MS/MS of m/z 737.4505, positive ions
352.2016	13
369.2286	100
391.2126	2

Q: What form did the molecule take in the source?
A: [2M+H]+
Q: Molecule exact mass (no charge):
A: 368.2212
Q: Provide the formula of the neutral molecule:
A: C21H28N4O2
Q: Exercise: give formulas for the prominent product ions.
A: 369.2286 C21H29N4O2+, 352.2016 C21H26N3O2+
Q: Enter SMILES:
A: Cn1cc(C2NC(=O)CCC2NCc2cccc(OC3CCCC3)c2)cn1
Q: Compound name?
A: (5R,6S)-5-({[3-(cyclopentyloxy)phenyl]methyl}amino)-6-(1-methyl-1H-pyrazol-4-yl)piperidin-2-one
Q: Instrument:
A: Bruker timsTOF Pro 2
Q: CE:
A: 20 eV
Q: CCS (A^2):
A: 274.3
